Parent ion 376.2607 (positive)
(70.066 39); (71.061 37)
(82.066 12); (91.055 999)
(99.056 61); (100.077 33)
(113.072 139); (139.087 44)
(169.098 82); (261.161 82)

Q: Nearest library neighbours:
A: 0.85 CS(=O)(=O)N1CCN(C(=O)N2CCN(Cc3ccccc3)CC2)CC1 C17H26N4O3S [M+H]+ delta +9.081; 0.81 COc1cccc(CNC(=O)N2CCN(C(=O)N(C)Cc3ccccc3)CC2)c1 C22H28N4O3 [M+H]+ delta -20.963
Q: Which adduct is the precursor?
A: [M+H]+
Q: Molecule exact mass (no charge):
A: 375.2522
Q: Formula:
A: C21H33N3O3
Q: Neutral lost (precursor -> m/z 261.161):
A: C6H13NO
Q: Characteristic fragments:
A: 100.077 = methylene-morpholinium, 91.055 = benzyl/tropylium, 70.066 = pyrrolinium (proline/pyrrolidine immonium)
Q: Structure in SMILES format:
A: CC1(C)COCCN1CCNC(=O)N1CCC(COCc2ccccc2)C1
Q: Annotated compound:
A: 3-[(benzyloxy)methyl]-N-[2-(3,3-dimethylmorpholin-4-yl)ethyl]pyrrolidine-1-carboxamide
Q: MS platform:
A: Bruker timsTOF Pro 2
Q: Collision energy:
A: 60 eV
